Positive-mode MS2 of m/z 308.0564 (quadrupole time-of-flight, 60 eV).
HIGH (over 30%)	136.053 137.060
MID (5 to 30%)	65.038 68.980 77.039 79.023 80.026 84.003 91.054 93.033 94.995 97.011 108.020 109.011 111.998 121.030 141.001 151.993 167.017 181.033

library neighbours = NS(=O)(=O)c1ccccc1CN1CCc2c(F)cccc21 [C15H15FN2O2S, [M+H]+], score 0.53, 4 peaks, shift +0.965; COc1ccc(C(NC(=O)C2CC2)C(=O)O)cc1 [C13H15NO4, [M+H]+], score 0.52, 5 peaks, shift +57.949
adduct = [M+H]+
candidate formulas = C12H12F3NO3S (+0.4 ppm), C9H14ClN5O3S (-4.8 ppm), C8H14ClF3N3O2P (+8.8 ppm); 62 CHNOPSFCl formulas within 10 ppm
formula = C12H12F3NO3S
fragments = 137.060 C8H9O2+; 93.033 C6H5O+; 80.026 C5H4O+
name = 2-(2,3-dihydro-1,4-benzodioxin-6-ylsulfanyl)-N-(2,2,2-trifluoroethyl)acetamide
smiles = O=C(CSc1ccc2c(c1)OCCO2)NCC(F)(F)F
